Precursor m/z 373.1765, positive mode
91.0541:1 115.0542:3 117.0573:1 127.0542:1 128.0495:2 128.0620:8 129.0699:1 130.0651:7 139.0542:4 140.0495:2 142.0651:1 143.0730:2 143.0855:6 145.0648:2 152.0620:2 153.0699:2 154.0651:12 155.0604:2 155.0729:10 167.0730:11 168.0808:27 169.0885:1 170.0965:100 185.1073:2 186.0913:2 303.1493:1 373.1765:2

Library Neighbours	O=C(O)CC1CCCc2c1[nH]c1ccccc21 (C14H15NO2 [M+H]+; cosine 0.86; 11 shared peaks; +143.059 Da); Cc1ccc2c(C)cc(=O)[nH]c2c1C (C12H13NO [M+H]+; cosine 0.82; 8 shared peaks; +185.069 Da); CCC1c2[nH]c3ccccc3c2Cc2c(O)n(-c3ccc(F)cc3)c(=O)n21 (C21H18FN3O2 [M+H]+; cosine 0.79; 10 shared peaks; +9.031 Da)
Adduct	[M+H]+
Formula	C21H20N6O
Precursor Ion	C21H21N6O+
Fragments	170.0965 C12H12N+, 168.0808 C12H10N+, 154.0651 C11H8N+
Smiles	O=C(NC1CCCc2c1[nH]c1ccccc21)C(c1ccccc1)n1cnnn1
Name	(2S)-2-phenyl-N-(2,3,4,9-tetrahydro-1H-carbazol-1-yl)-2-(1H-tetrazol-1-yl)acetamide
Instrument	Orbitrap ID-X, MSn scans merged into one pseudo-MS2
Collision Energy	NCE 15/20/40/60 merged
